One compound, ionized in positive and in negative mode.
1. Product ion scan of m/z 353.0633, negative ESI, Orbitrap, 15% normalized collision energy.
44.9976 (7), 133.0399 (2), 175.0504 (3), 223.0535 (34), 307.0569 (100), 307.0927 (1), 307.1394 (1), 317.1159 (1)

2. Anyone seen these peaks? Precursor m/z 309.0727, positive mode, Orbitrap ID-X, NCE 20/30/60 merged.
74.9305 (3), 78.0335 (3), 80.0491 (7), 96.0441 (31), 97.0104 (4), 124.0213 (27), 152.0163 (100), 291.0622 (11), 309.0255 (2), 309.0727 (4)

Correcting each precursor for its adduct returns 308.0651 from 353.0633 as [M+HCOO]-, 308.0654 from 309.0727 as [M+H]+.
- Empirical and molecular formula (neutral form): C14H16N2O2S2
- Major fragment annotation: from the [M+HCOO]- precursor, 307.0569 C14H15N2O2S2-
- Structure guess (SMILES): CSc1ncccc1C(=O)NCC(C)(O)c1cccs1
